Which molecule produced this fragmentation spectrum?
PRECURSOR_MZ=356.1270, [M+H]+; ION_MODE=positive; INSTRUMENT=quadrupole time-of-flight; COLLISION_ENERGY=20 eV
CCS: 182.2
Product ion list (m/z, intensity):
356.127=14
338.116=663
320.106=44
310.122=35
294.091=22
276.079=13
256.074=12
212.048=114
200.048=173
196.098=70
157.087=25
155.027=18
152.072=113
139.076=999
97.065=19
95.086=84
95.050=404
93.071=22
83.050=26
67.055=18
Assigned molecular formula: C17H22ClNO5
Report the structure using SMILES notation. Cc1ccc(Cl)c(OCC(=O)NCC(C(=O)O)C2CCOCC2)c1
